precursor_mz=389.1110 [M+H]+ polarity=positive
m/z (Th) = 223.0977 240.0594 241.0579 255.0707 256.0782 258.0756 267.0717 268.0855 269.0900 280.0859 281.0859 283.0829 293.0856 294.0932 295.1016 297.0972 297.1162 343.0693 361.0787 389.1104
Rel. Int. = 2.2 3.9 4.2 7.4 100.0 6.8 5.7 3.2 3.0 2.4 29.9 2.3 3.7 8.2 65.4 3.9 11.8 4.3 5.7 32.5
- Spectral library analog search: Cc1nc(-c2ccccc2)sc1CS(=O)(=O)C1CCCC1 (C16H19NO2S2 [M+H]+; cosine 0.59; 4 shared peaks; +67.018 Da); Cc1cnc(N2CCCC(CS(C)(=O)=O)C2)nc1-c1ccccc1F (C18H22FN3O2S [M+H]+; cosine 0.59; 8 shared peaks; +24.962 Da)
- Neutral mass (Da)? 388.1028
- Identify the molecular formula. C18H20N4O2S2
- Interpreted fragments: 297.1162 C16H17N4S+; 295.1016 C16H15N4S+; 281.0859 C15H13N4S+
- Structural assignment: CCS(=O)(=O)C1CN(c2nc(-c3cccnc3)nc3sc(C)c(C)c23)C1
- Identify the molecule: 3-{4-[3-(ethanesulfonyl)azetidin-1-yl]-5,6-dimethylthieno[2,3-d]pyrimidin-2-yl}pyridine
- Which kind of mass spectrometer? Bruker timsTOF Pro 2
- Energy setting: 40 eV
- CCS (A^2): 191.1
